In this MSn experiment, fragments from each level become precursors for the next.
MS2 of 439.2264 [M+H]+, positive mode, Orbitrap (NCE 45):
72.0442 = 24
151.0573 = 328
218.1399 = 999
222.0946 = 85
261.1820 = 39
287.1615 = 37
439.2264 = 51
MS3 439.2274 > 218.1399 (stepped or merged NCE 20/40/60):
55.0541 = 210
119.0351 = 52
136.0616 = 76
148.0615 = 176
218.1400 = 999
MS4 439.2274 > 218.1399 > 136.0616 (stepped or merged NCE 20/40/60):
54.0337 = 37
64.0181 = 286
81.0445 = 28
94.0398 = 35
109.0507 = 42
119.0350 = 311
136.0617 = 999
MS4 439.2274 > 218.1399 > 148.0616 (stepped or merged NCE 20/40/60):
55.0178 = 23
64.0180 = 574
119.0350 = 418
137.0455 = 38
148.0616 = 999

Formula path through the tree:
C23H31N6OS+ -(C12H15NOS)-> C11H16N5+ -(C5H10)-> C6H6N5+
What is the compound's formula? C23H30N6OS. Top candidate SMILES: O=C(NCCn1ncc2c(N3CCCCCC3)ncnc21)C1(c2cccs2)CCCC1.
